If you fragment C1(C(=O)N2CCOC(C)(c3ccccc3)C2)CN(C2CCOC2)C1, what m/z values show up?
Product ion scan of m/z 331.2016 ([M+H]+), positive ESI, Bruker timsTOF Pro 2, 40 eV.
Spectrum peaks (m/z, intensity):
70.0297, 8 [C3H4NO+] | 72.0449, 5 [C3H6NO+] | 72.0813, 28 [C4H10N+]
86.0607, 5 [C4H8NO+] | 91.0550, 8 [C7H7+] | 98.0602, 20 [C5H8NO+]
99.0443, 40 [C5H7O2+] | 100.0765, 61 [C5H10NO+] | 105.0702, 6 [C8H9+]
117.0695, 14 [C9H9+] | 135.0811, 17 [C9H11O+] | 143.0856, 19 [C11H11+]
146.0964, 7 [C10H12N+] | 160.1127, 24 [C11H14N+] | 177.1149, 21 [C11H15NO+]
178.1230, 100 [C11H16NO+] | 190.1240, 18 [C12H16NO+] | 214.1230, 16 [C14H16NO+]
232.1336, 91 [C14H18NO2+] | 331.2012, 8 [C19H27N2O3+]
Ion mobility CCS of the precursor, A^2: 178.5
